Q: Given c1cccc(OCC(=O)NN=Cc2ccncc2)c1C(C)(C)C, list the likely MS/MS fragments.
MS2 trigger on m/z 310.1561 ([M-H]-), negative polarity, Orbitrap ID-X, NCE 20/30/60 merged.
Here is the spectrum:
149.0964/1.00 "C10H13O-"
160.0508/0.03 "C8H6N3O-"
206.1177/0.07 "C12H16NO2-"
252.1497/0.07 "C16H18N3-"
310.1551/0.57 "C18H20N3O2-"
